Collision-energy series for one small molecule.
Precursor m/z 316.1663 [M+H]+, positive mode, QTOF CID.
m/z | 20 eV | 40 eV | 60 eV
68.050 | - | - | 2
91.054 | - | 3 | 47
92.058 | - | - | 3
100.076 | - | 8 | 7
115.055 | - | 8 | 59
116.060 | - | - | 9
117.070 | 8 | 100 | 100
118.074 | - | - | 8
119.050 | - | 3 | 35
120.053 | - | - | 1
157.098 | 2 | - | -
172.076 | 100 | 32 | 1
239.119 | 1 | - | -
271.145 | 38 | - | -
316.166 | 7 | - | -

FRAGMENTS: 271.145 C16H19N2O2+; 172.076 C11H10NO+; 91.054 C7H7+
FORMULA: C17H21N3O3
NAME: (2S,4S)-4-methoxy-1-{[5-(4-methylphenyl)-1,3-oxazol-2-yl]methyl}pyrrolidine-2-carboxamide
SMILES: COC1CC(C(N)=O)N(Cc2ncc(-c3ccc(C)cc3)o2)C1
